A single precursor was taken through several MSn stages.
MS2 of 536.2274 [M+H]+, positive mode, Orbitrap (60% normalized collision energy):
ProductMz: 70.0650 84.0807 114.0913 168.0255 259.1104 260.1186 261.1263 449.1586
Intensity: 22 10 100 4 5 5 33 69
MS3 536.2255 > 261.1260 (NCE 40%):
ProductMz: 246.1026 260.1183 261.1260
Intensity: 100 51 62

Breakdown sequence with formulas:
C29H29F3N5O2+ -(C12H14F3N2O2)-> C17H15N3+
What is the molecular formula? C29H28F3N5O2
What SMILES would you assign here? Cc1ccc(C(=O)Nc2cccc(C(F)(F)F)c2)cc1-c1ccc2nc(NCCN3CCOCC3)ncc2c1
Which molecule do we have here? AMG-47a
